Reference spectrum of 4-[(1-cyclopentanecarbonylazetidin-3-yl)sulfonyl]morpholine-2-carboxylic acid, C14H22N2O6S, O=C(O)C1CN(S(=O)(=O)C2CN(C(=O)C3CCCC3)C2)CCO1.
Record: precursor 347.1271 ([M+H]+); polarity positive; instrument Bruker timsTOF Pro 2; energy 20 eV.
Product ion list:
s [above 30% of base peak]: [251.070 [C8H15N2O5S+] 347.128 [C14H23N2O6S+]]
m [5-30%]: [69.070 [C5H9+] 97.065 [C6H9O+] 144.066 158.082 170.082 187.109 253.068]
w [below 5%]: [132.066 [C5H10NO3+] 283.166]
CCS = 177.1
